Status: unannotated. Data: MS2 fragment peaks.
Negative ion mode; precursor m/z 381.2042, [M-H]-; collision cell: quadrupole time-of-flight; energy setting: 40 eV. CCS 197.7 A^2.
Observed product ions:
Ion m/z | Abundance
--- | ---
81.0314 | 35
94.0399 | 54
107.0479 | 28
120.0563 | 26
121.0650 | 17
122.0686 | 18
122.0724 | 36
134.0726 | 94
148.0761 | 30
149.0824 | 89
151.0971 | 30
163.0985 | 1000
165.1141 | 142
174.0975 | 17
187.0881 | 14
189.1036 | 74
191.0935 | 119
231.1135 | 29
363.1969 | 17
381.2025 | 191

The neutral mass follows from [M-H]- as 381.2042 + 1.0073 = 382.2115 Da.
Of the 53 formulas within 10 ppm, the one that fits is C20H26N6O2 (-0.6 ppm, RDBE 11).
Reading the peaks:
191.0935 C9H11N4O-, loss of C11H14N2O
189.1036 C11H13N2O-, loss of C9H12N4O
165.1141 C8H13N4-, loss of C12H12N2O2
163.0985 C8H11N4-, loss of C12H14N2O2
149.0824 C7H9N4-, loss of C13H16N2O2
134.0726 C7H8N3-, loss of C13H17N3O2
122.0724 C6H8N3-, loss of C14H17N3O2
94.0399 C4H4N3-, loss of C16H21N3O2
81.0314 C3H3N3-, loss of C17H22N3O2
Suggested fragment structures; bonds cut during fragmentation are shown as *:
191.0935 *C(=O)CN1CCCCC1c1nc[nH]n1
189.1036 *NCc1cccc(C(=O)NC2CC2)c1
165.1141 *CN1CCCCC1c1nc[nH]n1
163.0985 *CN1CCCCC1c1nc[nH]n1
Here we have N-cyclopropyl-3-({2-[2-(1H-1,2,4-triazol-3-yl)piperidin-1-yl]acetamido}methyl)benzamide, C20H26N6O2, whose SMILES is C1CCCC(c2nc[nH]n2)N1CC(=O)NCc1cccc(C(=O)NC2CC2)c1.
